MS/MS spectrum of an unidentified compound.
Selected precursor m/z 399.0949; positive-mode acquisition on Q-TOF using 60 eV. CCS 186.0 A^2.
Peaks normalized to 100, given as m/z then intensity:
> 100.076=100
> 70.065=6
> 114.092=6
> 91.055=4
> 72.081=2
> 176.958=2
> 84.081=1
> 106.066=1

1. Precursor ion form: [M+H]+
2. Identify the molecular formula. C18H20ClFN2O3S
3. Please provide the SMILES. O=S(=O)(c1ccc(F)c(Cl)c1)N(CCN1CCOCC1)c1ccccc1
